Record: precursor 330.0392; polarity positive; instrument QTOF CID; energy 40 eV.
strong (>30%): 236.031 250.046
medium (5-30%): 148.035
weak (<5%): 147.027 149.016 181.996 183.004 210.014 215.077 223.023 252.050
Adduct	[M+H]+
Fragments	252.050 C12H14NOS2+, 250.046 C13H13ClNS+, 236.031 C12H11ClNS+
Formula	C14H16ClNO2S2
Rdbe	7
Groups	benzene ring, thiazole, aryl chloride
Smiles	Cc1sc(C(C)(C)S(C)(=O)=O)nc1-c1ccc(Cl)cc1
